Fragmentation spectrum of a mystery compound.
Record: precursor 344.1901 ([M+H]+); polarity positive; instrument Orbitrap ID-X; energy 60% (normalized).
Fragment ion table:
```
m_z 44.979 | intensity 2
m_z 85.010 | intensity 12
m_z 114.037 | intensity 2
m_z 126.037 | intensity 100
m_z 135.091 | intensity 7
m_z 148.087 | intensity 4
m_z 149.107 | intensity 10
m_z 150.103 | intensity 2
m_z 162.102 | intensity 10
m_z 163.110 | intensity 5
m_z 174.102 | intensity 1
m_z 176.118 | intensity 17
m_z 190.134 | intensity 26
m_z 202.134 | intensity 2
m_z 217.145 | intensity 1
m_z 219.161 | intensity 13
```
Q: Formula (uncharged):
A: C18H25N5S
Q: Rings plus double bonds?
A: 9
Q: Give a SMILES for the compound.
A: C1CCc2ncnc(N3CCN(Cc4sc(C)nc4C)CC3)c2C1
